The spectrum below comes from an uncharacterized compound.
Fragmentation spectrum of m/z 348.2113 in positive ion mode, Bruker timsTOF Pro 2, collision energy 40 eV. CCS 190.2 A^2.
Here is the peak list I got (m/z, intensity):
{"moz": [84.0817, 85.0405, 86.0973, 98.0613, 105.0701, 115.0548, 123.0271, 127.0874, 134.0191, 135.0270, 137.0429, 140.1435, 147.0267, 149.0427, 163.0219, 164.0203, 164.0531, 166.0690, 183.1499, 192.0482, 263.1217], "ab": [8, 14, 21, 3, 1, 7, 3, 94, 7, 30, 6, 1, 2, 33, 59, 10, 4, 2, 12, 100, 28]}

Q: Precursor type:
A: [M+H]+
Q: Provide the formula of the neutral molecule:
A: C19H29N3OS
Q: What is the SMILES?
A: CC(C)(CNC(=O)N1CC=C(c2cccs2)CC1)N1CCCCC1
